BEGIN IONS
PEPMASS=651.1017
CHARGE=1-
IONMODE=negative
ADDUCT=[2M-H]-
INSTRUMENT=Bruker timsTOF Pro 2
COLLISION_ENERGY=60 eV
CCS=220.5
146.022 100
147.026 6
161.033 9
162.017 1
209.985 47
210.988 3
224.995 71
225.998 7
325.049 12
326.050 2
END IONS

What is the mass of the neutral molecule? 326.0548. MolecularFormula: C11H13F3N2O4S. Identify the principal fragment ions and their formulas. 224.995 C6H4F3N2O2S-, 146.022 C6H3F3N-. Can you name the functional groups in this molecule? carboxylic acid, sulfonamide, pyridine, trifluoromethyl. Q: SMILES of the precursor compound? CC(C)C(NS(=O)(=O)c1cccnc1C(F)(F)F)C(=O)O.
